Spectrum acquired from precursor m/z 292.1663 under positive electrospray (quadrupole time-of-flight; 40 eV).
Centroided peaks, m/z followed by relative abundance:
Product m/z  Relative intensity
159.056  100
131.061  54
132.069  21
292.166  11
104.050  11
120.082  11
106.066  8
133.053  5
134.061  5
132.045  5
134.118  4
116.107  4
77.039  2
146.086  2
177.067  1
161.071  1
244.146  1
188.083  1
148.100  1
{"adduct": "[M+H]+", "formula": "C15H21N3O3", "smiles": "Cc1c(C(=O)N(C)CC(C)(CO)CO)ccc2cncn12"}
